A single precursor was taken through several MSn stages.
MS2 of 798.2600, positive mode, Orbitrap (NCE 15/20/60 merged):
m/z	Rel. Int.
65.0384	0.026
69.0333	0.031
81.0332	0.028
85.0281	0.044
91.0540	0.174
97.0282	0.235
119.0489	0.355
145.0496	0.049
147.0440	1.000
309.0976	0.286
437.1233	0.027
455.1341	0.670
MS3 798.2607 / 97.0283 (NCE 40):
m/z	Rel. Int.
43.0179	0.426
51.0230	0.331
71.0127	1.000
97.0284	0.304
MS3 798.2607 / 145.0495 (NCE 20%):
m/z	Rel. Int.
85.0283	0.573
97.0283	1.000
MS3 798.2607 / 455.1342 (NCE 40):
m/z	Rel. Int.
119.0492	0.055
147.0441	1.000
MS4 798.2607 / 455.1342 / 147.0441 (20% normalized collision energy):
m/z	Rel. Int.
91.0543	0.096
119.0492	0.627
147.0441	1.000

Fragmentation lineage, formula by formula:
C39H44NO17+, minus C34H39NO15 gives C5H5O2+
C39H44NO17+, minus C33H35NO13 gives C6H9O4+
C39H44NO17+, minus C15H21NO8 gives C24H23O9+, minus C15H16O7 gives C9H7O2+
ADDUCT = [M+NH4]+
FORMULA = C39H40O17
CLASS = Phenylpropanoids and polyketides > Cinnamic acids and derivatives > Hydroxycinnamic acids and derivatives
SMILES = O=C(C=Cc1ccc(O)cc1)OCC1OC(OC2(CO)OC(CO)C(OC(=O)C=Cc3ccc(O)cc3)C2O)C(OC(=O)C=Cc2ccc(O)cc2)C(O)C1O
NAME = Myricadenin A
